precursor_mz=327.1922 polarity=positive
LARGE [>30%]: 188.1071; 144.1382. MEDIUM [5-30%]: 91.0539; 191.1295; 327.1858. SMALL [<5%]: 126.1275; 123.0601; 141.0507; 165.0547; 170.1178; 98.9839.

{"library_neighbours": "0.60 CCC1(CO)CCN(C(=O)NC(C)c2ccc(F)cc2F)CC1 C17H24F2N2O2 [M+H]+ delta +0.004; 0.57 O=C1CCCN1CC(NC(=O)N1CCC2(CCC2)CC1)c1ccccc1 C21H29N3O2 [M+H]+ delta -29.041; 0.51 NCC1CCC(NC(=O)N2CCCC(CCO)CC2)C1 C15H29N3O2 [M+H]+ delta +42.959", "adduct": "[M+H]+", "neutral_mass": "326.1855", "formula": "C17H22N6O", "diagnostic_ions": "91.0539 = benzyl/tropylium", "rdbe": "10", "smiles": "c1cc(CN2CCCC2=O)ccc1Cn1nnnc1N(C)C1CC1", "instrument": "Orbitrap ID-X", "collision_energy": "30% (normalized)"}
